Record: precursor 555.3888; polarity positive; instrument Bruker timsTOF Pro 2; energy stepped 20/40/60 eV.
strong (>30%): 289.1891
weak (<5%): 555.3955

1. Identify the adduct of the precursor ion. [2M+Na]+
2. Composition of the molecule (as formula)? C15H26N2O2
3. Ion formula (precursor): C30H52N4NaO4+
4. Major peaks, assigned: 289.1891 C15H26N2NaO2+
5. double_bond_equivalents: 4
